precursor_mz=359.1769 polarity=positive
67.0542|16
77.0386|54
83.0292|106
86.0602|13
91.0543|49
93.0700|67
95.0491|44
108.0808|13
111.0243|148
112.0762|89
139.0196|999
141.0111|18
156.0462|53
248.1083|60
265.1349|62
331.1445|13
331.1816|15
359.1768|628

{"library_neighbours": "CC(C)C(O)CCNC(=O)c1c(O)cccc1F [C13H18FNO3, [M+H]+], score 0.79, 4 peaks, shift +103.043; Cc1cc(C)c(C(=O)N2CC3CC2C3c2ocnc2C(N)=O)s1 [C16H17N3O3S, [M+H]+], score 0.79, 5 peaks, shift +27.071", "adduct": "[M+H]+", "candidate_formulas": "C20H23FN2O3 (+1.0 ppm), C11H26N4O9 (-1.0 ppm), C15H26N4O4S (+6.0 ppm); 66 CHNOPSFCl formulas within 10 ppm", "formula": "C20H23FN2O3", "fragments": "139.0196 C7H4FO2+, 111.0243 C6H4FO+, 83.0292 C5H4F+", "diagnostic_ions": "77.0386 = phenyl", "smiles": "O=C(NC1CC2(CCN(C(=O)c3cc(O)ccc3F)C2)C1)C1CC12CC2", "instrument": "Bruker timsTOF Pro 2", "collision_energy": "20/40/60 eV combined", "ccs": "195.3"}
